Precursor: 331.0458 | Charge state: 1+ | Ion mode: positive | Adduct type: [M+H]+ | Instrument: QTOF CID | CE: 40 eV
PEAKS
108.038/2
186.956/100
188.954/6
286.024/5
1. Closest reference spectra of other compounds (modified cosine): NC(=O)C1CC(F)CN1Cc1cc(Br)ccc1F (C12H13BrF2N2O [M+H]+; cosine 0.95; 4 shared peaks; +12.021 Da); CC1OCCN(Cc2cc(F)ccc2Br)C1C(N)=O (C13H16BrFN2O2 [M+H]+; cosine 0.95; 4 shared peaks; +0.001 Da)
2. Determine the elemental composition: C13H16BrFN2O2
3. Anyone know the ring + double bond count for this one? 6
4. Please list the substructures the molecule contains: amide; tertiary amine; benzene ring; morpholine; aryl fluoride; aryl bromide
5. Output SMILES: CC1OCCN(Cc2ccc(Br)cc2F)C1C(N)=O
